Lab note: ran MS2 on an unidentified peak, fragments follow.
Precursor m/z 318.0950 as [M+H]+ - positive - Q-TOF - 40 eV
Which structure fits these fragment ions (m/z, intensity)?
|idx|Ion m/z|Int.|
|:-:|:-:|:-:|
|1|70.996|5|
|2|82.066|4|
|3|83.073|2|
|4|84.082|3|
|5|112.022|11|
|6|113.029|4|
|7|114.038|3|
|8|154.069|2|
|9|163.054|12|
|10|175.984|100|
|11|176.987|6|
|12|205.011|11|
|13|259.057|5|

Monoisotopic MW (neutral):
317.0868
Fragment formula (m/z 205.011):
C6H9N2O2S2+
Formula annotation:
C12H19N3O3S2
Determine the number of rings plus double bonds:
5
Please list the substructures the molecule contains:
amide; sulfonamide; piperidine; thiazole
Elucidated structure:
CC(=O)NC1CCN(S(=O)(=O)c2sc(C)nc2C)CC1
Compound:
N-{1-[(2,4-dimethyl-1,3-thiazol-5-yl)sulfonyl]piperidin-4-yl}acetamide
